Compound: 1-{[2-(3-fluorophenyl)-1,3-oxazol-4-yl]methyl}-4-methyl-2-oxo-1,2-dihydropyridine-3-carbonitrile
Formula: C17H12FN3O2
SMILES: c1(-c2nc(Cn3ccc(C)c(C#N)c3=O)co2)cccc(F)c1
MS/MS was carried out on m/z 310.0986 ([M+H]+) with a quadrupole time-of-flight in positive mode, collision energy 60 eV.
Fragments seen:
strong (>30%): 101.039 121.045
medium (5-30%): 75.023 [C6H3+] 95.029 [C6H4F+] 122.040 129.045 [C8H5N2+] 148.057 [C9H7FN+]
weak (<5%): 74.015
Collision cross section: 171.3
